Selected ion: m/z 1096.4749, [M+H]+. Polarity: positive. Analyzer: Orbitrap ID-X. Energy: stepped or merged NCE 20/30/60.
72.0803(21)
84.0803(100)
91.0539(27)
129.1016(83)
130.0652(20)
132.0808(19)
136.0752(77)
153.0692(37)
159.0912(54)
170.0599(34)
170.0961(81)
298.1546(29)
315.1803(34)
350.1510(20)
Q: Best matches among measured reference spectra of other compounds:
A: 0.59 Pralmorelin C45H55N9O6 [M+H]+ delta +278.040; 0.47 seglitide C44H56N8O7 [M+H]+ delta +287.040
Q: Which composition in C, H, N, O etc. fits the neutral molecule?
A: C54H69N11O10S2
Q: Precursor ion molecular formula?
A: C54H70N11O10S2+
Q: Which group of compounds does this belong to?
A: Organic acids and derivatives > Carboxylic acids and derivatives > Amino acids, peptides, and analogues
Q: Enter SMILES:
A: CC(C)C1NC(=O)C(CCCCN)NC(=O)C(Cc2c[nH]c3ccccc23)NC(=O)C(Cc2ccc(O)cc2)NC(=O)C(NC(=O)C(N)Cc2ccc3ccccc3c2)CSSCC(C(=O)NC(C(N)=O)C(C)O)NC1=O
Q: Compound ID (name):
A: Lanreotide
